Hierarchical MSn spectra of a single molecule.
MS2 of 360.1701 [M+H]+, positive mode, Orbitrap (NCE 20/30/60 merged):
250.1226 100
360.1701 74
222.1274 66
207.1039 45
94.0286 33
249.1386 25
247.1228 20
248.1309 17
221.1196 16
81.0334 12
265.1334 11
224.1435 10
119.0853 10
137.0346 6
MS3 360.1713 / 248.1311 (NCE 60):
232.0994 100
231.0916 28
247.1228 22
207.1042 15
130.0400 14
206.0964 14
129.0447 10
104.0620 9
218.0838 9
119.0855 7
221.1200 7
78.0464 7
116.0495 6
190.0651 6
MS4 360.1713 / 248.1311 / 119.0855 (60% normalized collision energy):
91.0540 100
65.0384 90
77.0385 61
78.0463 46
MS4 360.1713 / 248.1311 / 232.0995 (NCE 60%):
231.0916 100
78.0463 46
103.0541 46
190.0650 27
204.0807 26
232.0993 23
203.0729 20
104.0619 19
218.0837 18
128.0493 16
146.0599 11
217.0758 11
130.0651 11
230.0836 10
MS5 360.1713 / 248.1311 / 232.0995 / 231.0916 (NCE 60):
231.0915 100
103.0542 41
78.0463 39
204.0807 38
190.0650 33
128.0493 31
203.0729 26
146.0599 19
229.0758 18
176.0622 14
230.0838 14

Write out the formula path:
C22H22N3O2+, minus C5H6NO2 gives C17H16N2+, minus C8H5N2 gives C9H11+
C22H22N3O2+, minus C5H6NO2 gives C17H16N2+, minus CH4 gives C16H12N2+, minus H gives C16H11N2+
formula: C22H21N3O2
smiles: Cc1cc2c(cc1C)CN(c1cccc(C(=O)NN=Cc3ccco3)c1)C2
